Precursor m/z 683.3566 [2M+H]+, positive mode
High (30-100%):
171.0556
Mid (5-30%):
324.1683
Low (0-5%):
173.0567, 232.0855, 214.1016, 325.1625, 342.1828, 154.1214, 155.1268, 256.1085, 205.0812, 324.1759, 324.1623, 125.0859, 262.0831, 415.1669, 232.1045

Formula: C19H23N3O3
Fragments: 171.0556 C10H7N2O+
Smiles: c1(-n2cccn2)ccc(C(=O)N2CCOCC2C2CCCC2O)cc1
Instrument: Bruker timsTOF Pro 2
Collision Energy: 60 eV
Ccs: 254.6
